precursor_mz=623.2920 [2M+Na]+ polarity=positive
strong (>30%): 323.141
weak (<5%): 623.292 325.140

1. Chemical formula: C14H24N2O3S
2. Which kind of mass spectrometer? Bruker timsTOF Pro 2
3. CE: 20 eV
4. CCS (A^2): 244.9
